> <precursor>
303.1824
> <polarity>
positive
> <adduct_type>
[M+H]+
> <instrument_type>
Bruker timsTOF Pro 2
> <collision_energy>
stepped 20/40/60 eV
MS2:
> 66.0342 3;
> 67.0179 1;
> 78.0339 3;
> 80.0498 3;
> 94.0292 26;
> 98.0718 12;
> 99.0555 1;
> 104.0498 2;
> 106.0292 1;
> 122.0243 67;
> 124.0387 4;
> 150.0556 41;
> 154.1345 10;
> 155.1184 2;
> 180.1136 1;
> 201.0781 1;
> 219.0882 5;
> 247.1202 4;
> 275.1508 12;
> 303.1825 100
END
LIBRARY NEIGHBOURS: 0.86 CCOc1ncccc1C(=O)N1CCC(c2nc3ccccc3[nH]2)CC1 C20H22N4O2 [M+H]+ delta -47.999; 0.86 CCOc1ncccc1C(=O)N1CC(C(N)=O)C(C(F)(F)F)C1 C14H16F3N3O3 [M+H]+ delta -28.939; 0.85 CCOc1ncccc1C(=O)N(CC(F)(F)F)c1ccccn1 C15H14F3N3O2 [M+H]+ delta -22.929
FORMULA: C16H22N4O2
PRECURSOR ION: C16H23N4O2+
RDBE: 8
GROUPS: amide, pyridine, pyrazole
SMILES: CCOc1ncccc1C(=O)Nc1cc(C(C)(C)C)nn1C
